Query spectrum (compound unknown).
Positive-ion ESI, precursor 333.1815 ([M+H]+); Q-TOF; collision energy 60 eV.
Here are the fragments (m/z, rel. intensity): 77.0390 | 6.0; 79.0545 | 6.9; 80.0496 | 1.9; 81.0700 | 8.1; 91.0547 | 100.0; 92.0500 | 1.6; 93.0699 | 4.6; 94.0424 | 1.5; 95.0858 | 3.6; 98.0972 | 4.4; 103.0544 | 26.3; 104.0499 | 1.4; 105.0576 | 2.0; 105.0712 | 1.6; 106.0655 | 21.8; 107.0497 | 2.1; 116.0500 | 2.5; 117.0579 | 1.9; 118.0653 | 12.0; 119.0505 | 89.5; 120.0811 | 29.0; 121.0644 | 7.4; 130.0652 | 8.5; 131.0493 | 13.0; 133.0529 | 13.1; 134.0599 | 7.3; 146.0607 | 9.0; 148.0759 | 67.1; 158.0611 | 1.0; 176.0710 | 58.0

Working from [M+H]+: M = 333.1815 - 1.0073 = 332.1742 Da.
There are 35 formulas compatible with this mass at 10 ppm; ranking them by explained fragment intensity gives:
C18H24N2O4 +1.9 ppm, 100%
C16H21FN6O -5.6 ppm, 100%
C14H20N8O2 +9.9 ppm, 100%
C18H25ClN4 -7.7 ppm, 89%
C11H24N8O2S -0.2 ppm, 82%
Both C18H24N2O4 and C14H20N8O2 account for the product ions equally. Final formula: C18H24N2O4 (+1.9 ppm, RDBE 8).
What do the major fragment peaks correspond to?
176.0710 C10H10NO2+, loss of C8H15NO2
148.0759 C9H10NO+, loss of C9H15NO3
120.0811 C8H10N+, loss of C10H15NO4
119.0505 C8H7O+, loss of C10H18N2O3
91.0547 C7H7+, loss of C11H18N2O4; benzyl/tropylium
Hence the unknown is CC(NC(=O)CC1(O)CCCCC1)c1ccc2c(c1)NC(=O)CO2, corresponding to C18H24N2O4.
